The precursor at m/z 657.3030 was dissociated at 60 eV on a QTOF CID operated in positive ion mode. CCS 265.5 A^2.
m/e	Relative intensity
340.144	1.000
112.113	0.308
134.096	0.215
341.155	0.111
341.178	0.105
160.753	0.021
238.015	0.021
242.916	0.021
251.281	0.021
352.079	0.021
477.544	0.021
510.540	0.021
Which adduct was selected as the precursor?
[2M+Na]+
If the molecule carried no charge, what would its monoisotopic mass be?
317.1562
Suggest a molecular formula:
C17H23N3OS
PRECURSOR_FORMULA:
C34H46N6NaO2S2+
Candidate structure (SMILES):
CC(C1CC1)N(C)Cc1nnc(-c2cc3c(s2)CCCC3)o1
